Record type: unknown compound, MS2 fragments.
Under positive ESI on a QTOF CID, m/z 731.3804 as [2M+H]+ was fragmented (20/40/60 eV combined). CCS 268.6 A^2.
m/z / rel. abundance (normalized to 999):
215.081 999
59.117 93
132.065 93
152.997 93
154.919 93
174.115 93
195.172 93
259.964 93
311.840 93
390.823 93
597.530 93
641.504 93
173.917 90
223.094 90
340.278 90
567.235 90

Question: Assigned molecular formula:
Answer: C20H23N5O2
Question: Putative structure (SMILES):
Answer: O=C(c1ccc(-n2ccnn2)cc1)N1CC2CN(C(=O)C3CCC3)CC2C1
